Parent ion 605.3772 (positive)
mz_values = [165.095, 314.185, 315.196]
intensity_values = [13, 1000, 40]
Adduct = [2M+Na]+
Formula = C16H25N3O2
Fragments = 314.185 C16H25N3NaO2+
Instrument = Bruker timsTOF Pro 2
Collision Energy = 60 eV
Ccs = 249.9
